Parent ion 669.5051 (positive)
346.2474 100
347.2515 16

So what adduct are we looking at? [2M+Na]+
Neutral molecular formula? C18H33N3O2
RDB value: 4
MS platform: Bruker timsTOF Pro 2
Energy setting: 60 eV
CCS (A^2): 264.5
